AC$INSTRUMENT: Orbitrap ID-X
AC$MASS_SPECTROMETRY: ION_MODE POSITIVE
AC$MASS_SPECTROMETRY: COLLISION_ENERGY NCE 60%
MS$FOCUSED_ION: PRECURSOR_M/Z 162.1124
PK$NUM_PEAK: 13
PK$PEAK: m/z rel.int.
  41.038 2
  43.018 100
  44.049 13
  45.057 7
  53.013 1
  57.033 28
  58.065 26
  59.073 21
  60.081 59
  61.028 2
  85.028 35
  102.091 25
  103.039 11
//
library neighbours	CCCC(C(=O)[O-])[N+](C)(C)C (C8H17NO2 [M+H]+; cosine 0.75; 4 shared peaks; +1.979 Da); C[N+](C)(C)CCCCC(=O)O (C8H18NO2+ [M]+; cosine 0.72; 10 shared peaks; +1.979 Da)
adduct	[M]+
formula	C7H16NO3+
fragments	85.028 C4H5O2+, 60.081 C3H10N+, 58.065 C3H8N+, 57.033 C3H5O+, 43.018 C2H3O+
diagnostic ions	85.028 = acylcarnitine marker, 60.081 = protonated trimethylamine, 58.065 = dimethyliminium
np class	Fatty acids; Fatty esters
smiles	C[N+](C)(C)CC(O)CC(=O)O
name	L-carnitine
reported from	Homo sapiens, Caenorhabditis elegans
